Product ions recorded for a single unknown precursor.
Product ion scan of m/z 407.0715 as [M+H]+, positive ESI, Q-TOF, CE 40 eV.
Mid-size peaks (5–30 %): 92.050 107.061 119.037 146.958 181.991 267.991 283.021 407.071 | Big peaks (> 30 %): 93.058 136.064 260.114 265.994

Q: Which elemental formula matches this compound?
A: C16H17F3N2O3S2
Q: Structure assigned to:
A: 4-(thiophene-2-sulfonamido)-N-(1,1,1-trifluoropentan-3-yl)benzamide
Q: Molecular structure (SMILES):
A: CCC(CC(F)(F)F)NC(=O)c1ccc(NS(=O)(=O)c2cccs2)cc1
